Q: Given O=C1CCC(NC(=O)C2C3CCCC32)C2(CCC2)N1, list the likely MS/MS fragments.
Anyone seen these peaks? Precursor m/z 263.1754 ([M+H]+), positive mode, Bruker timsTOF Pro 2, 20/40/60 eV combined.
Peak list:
77.0394 (I=59)
79.0549 (I=179)
81.0704 (I=295)
109.0656 (I=1000)
138.0921 (I=67)
155.1189 (I=101)
245.1652 (I=49)
263.1758 (I=213)
